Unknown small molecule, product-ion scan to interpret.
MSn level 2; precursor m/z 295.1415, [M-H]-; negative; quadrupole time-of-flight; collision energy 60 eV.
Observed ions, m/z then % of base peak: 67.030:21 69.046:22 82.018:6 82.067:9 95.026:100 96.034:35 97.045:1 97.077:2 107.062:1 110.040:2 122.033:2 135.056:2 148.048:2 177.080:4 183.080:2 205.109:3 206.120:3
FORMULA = C13H20N4O4
GROUPS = carboxylic acid; tertiary amine; piperazine
SMILES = O1CCC(C(=O)O)(N2CCN(Cc3nc(C)no3)CC2)C1
